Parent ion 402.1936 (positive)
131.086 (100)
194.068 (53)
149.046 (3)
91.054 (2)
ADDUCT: [M+H]+
FORMULA: C23H23N5O2
SMILES: O=C(Cn1[nH]cc2c(=O)ncnc1-2)NC(CCCc1ccccc1)c1ccccc1
NAME: N-(1,4-diphenylbutyl)-2-{4-oxo-1H,2H,4H-pyrazolo[3,4-d]pyrimidin-1-yl}acetamide
INSTRUMENT: Bruker timsTOF Pro 2
COLLISION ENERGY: 20 eV
CCS: 287.7
